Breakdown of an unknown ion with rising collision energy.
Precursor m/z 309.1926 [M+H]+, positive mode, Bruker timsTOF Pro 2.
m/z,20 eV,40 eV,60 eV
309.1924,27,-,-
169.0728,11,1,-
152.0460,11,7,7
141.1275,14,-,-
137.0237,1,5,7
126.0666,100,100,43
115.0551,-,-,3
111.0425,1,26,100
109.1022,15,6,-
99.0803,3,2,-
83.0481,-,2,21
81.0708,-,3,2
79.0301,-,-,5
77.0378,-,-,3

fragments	169.0728 C6H9N4O2+; 152.0460 C6H6N3O2+; 141.1275 C9H17O+; 126.0666 C5H8N3O+; 109.1022 C8H13+; 83.0481 C5H7O+
formula	C15H24N4O3
smiles	CCC1(CC)C(NC(=O)Nc2ncncc2OC)CC1OC
